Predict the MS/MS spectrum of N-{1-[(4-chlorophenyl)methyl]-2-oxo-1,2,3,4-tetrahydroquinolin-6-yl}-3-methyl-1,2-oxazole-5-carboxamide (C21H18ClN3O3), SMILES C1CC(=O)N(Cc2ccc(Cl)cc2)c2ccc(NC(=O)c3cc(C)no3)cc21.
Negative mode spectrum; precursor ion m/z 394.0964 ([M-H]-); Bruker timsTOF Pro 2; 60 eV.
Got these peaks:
	155.061 [64] (C10H7N2-)
	156.034 [4]
	156.069 [80] (C10H8N2-)
	159.056 [7] (C9H7N2O-)
	160.065 [9]
	169.041 [9] (C10H5N2O-)
	171.056 [6] (C10H7N2O-)
	172.030 [4]
	183.057 [21] (C11H7N2O-)
	184.065 [100]
	185.036 [16] (C10H5N2O2-)
	185.041 [3]
	187.052 [81] (C10H7N2O2-)
Collision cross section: 205.7
